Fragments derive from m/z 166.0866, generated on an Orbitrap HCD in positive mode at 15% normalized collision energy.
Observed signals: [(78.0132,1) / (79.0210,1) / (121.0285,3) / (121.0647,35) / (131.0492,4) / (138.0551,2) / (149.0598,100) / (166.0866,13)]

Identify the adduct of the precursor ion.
[M+H]+
Deduce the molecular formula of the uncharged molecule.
C9H11NO2
Structure, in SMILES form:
CCOc1ccccc1C(N)=O
Which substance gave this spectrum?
2-ETHOXYBENZAMIDE
